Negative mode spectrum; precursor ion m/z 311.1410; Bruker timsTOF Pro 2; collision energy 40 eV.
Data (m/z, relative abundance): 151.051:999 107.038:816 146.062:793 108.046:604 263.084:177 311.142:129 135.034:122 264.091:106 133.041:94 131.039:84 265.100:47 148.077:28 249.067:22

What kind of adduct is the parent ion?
[M-H]-
What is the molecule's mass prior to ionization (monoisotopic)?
312.1474
Precursor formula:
C18H19N2O3-
List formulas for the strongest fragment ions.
151.051 C7H7N2O2-, 146.062 C9H8NO-, 107.038 C6H5NO-
Identify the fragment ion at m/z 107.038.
C6H5NO-
Going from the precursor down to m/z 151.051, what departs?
C11H12O
So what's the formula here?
C18H20N2O3
Unsaturation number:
10
Detected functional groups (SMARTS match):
amide; benzene ring; pyridine
Resolved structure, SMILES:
CCOc1ccc2c(c1)CN(C(=O)c1c[nH]c(C)cc1=O)CC2
